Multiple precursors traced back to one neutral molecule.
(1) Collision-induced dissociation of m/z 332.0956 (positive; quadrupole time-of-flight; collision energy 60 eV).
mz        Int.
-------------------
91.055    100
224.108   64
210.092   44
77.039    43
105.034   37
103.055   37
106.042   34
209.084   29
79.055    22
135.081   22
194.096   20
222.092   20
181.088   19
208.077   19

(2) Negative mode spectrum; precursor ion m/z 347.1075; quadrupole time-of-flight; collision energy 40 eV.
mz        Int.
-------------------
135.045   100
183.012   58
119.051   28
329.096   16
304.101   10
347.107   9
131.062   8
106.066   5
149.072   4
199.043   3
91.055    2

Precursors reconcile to 348.1149 from 332.0956 as [M+H-NH3]+; 348.1148 from 347.1075 as [M-H]-.
Q: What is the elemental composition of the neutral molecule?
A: C17H20N2O4S
Q: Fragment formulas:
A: from the [M+H-NH3]+ precursor, 135.081 C9H11O+; 105.034 C7H5O+; 103.055 C8H7+; 91.055 C7H7+; 77.039 C6H5+
Q: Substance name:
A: 2-(2-methoxy-3,5-dimethylbenzenesulfonamido)-6-methylbenzamide
Q: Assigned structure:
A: COc1c(C)cc(C)cc1S(=O)(=O)Nc1cccc(C)c1C(N)=O
